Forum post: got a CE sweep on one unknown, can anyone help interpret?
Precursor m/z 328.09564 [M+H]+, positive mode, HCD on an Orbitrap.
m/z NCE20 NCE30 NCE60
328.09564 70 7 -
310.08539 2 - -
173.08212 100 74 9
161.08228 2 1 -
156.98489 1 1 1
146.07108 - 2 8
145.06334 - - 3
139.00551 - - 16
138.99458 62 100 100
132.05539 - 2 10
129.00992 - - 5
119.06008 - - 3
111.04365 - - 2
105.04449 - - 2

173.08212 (C9H9N4+) dominates at low energy and 138.99458 (C7H4ClO+) at high energy.
Can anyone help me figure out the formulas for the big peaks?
173.08212 C9H9N4+; 138.99458 C7H4ClO+
Assigned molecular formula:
C16H14ClN5O
Proposed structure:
C(NC(=O)c1ccccc1Cl)c1nccnc1-c1cnn(C)c1
